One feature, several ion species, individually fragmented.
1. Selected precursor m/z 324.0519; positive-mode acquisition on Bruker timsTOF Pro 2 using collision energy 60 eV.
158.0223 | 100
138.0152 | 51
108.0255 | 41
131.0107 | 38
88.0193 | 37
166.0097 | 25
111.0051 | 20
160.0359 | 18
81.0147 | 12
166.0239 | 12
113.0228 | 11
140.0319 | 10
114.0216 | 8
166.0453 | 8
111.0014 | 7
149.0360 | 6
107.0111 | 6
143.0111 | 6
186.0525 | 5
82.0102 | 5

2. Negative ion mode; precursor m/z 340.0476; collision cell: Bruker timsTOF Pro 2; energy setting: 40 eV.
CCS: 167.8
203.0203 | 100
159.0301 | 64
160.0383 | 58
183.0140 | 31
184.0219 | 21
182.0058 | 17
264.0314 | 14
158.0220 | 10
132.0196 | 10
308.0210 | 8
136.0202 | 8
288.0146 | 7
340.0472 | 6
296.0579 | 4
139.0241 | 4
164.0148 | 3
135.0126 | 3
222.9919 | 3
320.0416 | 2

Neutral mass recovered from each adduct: 341.0552 from 324.0519 as [M+H-H2O]+, 341.0549 from 340.0476 as [M-H]-.
Empirical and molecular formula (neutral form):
C12H14F3NO5S
What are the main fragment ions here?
from the [M-H]- precursor, 308.0210 C11H9F3NO4S-; 184.0219 C8H4F2NO2-; 182.0058 C8H2F2NO2-; 160.0383 C7H5F3N-; 158.0220 C7H3F3N-
Report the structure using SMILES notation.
COC(C)CS(=O)(=O)Nc1ccc(C(=O)O)c(C(F)(F)F)c1
